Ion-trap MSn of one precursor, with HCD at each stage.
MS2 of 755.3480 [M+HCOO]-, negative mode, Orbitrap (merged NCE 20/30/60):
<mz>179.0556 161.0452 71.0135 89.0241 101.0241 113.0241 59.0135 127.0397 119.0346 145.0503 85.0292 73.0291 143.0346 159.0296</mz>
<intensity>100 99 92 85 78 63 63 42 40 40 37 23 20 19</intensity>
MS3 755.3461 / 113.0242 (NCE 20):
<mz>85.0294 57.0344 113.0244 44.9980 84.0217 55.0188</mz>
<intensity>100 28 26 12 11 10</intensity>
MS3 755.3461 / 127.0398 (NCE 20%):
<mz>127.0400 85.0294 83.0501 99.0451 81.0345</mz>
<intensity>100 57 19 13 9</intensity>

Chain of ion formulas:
C37H55O16-, minus C32H50O13 gives C5H5O3-
C37H55O16-, minus C31H48O13 gives C6H7O3-
formula: C36H54O14
np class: Terpenoids / Steroids / Cardenolides
name: Boivinide A
smiles: COC1C(O)C(OC2CCC3(C=O)C(CCC4C3CCC3(C)C(C5=CC(=O)OC5)CCC43O)C2)OC(C)C1OC1OC(CO)C(O)C(O)C1O
reported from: Strophanthus boivinii, Apocynum cannabinum
